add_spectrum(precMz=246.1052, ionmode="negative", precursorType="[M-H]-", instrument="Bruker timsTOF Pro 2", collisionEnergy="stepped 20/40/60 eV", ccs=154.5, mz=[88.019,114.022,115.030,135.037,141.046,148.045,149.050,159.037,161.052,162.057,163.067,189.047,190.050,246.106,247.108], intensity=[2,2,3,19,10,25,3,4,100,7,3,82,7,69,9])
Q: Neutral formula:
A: C13H14FN3O
Q: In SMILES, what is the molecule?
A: O=C(CCc1nc2c(F)cccc2[nH]1)NC1CC1
